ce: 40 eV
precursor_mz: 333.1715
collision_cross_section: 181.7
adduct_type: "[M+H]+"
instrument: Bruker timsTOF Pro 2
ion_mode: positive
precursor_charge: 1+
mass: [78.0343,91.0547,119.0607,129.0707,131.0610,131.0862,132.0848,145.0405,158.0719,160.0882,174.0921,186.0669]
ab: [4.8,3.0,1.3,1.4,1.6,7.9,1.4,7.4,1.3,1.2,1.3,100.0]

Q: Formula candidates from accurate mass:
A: C9H25FN6O4S (+0.1 ppm), C20H20N4O (+1.5 ppm), C14H22F2N4O3 (-5.3 ppm), C17H30ClO2P (-8.9 ppm); 42 CHNOPSFCl formulas within 10 ppm
Q: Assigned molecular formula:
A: C20H20N4O
Q: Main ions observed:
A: 186.0669 C10H8N3O+; 145.0405 C8H5N2O+; 131.0862 C10H11+; 91.0547 C7H7+; 78.0343 C5H4N+
Q: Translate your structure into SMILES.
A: Cc1c(C(=O)N2CCc3ccccc3C2C)cnn1-c1ccccn1
